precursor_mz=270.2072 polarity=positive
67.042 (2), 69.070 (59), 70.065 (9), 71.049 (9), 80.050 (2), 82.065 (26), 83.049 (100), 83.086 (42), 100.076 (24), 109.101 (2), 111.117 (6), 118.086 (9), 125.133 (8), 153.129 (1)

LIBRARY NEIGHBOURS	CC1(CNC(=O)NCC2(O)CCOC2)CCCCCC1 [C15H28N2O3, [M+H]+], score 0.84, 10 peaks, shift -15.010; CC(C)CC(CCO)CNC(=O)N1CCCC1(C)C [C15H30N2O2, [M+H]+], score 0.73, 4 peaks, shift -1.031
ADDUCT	[M+H]+
NEUTRAL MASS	269.1991
FORMULA	C15H27NO3
PRECURSOR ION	C15H28NO3+
FRAGMENTS	83.086 C6H11+, 83.049 C5H7O+, 69.070 C5H9+
SMILES	CC1(C)CCCC(CC(=O)NCC2(O)CCOC2)C1
INSTRUMENT	Bruker timsTOF Pro 2
COLLISION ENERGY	40 eV
CCS	169.1
